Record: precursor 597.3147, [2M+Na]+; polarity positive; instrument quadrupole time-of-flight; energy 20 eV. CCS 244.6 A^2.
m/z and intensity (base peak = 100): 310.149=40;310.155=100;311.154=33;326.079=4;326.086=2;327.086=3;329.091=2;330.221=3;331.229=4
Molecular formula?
C16H21N3O2
